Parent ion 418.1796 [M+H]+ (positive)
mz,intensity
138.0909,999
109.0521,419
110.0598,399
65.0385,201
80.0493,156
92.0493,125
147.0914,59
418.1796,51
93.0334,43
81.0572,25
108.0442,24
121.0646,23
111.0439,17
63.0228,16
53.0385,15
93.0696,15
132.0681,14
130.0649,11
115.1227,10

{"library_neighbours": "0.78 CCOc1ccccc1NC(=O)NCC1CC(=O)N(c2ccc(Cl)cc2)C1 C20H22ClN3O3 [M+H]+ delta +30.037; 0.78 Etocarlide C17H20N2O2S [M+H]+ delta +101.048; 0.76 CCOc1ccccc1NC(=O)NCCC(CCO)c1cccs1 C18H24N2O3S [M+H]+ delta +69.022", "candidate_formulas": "C21H27N3O4S (+0.2 ppm), C11H25F2N9O4S (+1.2 ppm), C19H29FNO6P (+1.6 ppm), C13H31N5O6S2 (+1.8 ppm); 65 CHNOPSFCl formulas within 5 ppm", "formula": "C21H27N3O4S", "fragments": "138.0909 C8H12NO+, 110.0598 C6H8NO+, 109.0521 C6H7NO+", "smiles": "CCCS(=O)(=O)N1CCCc2cc(NC(=O)Nc3ccccc3OCC)ccc21", "instrument": "Orbitrap ID-X, MSn scans merged into one pseudo-MS2", "collision_energy": "NCE 20/30/40/60 merged"}
